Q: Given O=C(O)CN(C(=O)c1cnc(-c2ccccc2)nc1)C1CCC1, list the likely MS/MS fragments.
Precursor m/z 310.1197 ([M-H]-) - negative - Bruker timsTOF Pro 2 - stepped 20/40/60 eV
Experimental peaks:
ABUNDANT (>30%): m/z 155.0616,266.1300
LESS ABUNDANT (5-30%): m/z 209.0596,210.1036,238.0984,238.1350,310.1194
LOW ABUNDANCE (<5%): m/z 82.0290,169.0770,236.0820,264.1140
CCS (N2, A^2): 180.3
